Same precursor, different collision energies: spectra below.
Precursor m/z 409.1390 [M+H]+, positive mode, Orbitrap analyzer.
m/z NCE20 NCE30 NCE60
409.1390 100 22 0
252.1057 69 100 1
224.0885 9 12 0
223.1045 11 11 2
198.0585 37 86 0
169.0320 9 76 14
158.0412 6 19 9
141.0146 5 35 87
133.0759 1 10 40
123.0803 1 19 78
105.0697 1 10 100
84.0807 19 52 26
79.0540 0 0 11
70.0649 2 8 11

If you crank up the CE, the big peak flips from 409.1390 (C20H23F2N2O3S+) to 105.0697 (C8H9+).
- So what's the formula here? C20H22F2N2O3S
- Give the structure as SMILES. Cc1ccc(C)c(S(=O)(=O)N2CCCC2CNC(=O)c2c(F)cccc2F)c1
